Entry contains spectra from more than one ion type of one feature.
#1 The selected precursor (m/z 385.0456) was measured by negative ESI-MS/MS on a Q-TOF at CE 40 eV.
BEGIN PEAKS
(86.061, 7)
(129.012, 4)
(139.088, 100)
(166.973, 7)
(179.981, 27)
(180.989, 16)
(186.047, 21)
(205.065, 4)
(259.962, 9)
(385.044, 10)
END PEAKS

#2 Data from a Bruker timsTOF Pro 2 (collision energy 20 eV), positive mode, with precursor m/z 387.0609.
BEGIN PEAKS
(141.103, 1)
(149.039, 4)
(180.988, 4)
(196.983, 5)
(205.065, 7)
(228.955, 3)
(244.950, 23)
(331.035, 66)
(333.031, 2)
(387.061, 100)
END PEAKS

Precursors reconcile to 386.0529 from 385.0456 as [M-H]-, 386.0536 from 387.0609 as [M+H]+.
FORMULA: C16H19ClN2O3S2
FRAGMENTS: from the [M-H]- precursor, 259.962 C9H7ClNO2S2-; 186.047 C7H10N2O2S-; 180.989 C9H6ClS-; 166.973 C8H4ClS-; 139.088 C7H11N2O-
SMILES: c1(S(=O)(=O)NC2CCN(C(=O)CC)C2)c(C)sc2ccc(Cl)cc12
NAME: 5-chloro-2-methyl-N-(1-propanoylpyrrolidin-3-yl)-1-benzothiophene-3-sulfonamide
